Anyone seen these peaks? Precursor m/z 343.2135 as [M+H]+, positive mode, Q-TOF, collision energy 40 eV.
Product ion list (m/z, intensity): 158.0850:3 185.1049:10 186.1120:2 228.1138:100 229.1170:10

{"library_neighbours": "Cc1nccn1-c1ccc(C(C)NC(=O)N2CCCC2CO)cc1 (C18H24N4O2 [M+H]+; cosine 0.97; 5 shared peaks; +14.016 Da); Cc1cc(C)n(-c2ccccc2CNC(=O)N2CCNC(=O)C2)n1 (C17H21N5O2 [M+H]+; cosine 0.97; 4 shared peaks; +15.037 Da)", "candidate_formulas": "C19H26N4O2 (+1.9 ppm), C17H31N2O3P (-2.9 ppm), C14H32FN2O4P (-6.3 ppm), C12H31N4O5P (+8.8 ppm), C24H26N2 (-9.9 ppm); 35 CHNOPSFCl formulas within 10 ppm", "formula": "C19H26N4O2", "groups": "alcohol, urea, benzene ring, piperidine, imidazole", "smiles": "C(C)(NC(=O)N1CCC(CO)CC1)c1ccc(-n2ccnc2C)cc1"}
